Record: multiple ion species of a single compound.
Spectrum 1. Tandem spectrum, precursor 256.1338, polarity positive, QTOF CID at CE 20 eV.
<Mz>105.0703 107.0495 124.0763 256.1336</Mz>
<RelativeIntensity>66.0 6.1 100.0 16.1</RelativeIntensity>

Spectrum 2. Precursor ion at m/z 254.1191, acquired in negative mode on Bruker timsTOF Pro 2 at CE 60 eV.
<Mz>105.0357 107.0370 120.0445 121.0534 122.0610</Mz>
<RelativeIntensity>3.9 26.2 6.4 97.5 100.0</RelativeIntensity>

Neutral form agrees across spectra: 255.1265 from 256.1338 as [M+H]+, 255.1264 from 254.1191 as [M-H]-.
FORMULA: C16H17NO2
FRAGMENTS: from the [M-H]- precursor, 122.0610 C7H8NO-, 121.0534 C7H7NO-, 120.0445 C7H6NO-, 107.0370 C6H5NO-, 105.0357 C7H5O-
SMILES: Cc1ccc(CC(=O)Nc2ccc(C)cc2O)cc1
